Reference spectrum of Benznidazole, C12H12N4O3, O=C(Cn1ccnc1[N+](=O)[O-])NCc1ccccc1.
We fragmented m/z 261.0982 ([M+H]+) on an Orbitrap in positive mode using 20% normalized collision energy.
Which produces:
mz: [54.0336, 69.0444, 91.0539, 95.0488, 106.0648, 107.0488, 119.0726, 147.0676, 148.0755, 214.0977, 215.1057, 261.0986]
intensity: [4, 9, 100, 9, 4, 23, 5, 10, 25, 4, 4, 19]
assignment: ["C3H4N+", "C3H5N2+", "C7H7+", null, "C7H8N+", null, "C8H9N+", null, "C9H10NO+", "C12H12N3O+", "C12H13N3O+", "C12H13N4O3+"]
